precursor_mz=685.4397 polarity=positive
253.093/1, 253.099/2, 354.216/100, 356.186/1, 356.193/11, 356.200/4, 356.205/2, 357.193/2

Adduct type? [2M+Na]+. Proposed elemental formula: C19H29N3O2. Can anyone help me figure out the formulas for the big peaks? 354.216 C19H29N3NaO2+. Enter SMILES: CCC(C)c1nc(C)c(CC(=O)N2CCC3CCC(O)C32)c(C)n1. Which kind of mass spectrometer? Bruker timsTOF Pro 2. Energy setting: 40 eV. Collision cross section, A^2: 262.7.
